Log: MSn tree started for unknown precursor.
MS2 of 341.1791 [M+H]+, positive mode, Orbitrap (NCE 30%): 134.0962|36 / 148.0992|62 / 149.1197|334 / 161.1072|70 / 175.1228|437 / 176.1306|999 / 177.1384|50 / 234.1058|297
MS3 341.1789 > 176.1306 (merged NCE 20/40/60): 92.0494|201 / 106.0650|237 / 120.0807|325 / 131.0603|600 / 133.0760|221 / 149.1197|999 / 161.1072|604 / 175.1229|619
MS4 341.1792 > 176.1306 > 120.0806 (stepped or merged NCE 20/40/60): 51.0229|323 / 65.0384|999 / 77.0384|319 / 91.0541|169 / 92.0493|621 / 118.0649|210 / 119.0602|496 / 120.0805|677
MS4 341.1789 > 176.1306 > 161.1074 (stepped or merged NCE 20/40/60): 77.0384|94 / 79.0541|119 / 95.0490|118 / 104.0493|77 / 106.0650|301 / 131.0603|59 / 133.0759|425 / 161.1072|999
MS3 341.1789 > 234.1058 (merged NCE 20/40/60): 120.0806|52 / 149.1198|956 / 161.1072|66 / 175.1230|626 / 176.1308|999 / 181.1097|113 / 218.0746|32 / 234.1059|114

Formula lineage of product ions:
C19H25N4S+ -(C8H9N2S)-> C11H16N2+ -(C3H6N)-> C8H10N+
C19H25N4S+ -(C8H9N2S)-> C11H16N2+ -(CH3)-> C10H13N2+
C19H25N4S+ -(C7H9N)-> C12H16N3S+
Formula	C19H24N4S
Smiles	c1cc(N(CC)CC)ccc1C=NNC(=S)NCc1ccccc1
